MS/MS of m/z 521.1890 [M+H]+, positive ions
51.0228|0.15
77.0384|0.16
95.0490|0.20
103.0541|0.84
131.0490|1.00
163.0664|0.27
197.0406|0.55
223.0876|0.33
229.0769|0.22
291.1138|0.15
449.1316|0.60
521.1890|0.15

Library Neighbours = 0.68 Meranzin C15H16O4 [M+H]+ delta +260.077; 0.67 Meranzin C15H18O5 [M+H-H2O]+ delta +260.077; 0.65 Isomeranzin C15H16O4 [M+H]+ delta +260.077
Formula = C26H27F3N2O6
Precursor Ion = C26H28F3N2O6+
Fragments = 449.1316 C22H20F3N2O5+; 223.0876 C11H12FN2O2+; 197.0406 C10H7F2O2+; 131.0490 C9H7O+; 103.0541 C8H7+
Smiles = c1(NC(=O)C2(c3ccc4c(c3)OC(F)(F)O4)CC2)cc2cc(C(C)(C)CO)n(CC(O)CO)c2cc1F
Name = Tezacaftor
Instrument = Orbitrap ID-X, MSn scans merged into one pseudo-MS2
Collision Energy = stepped or merged NCE 20/30/40/60
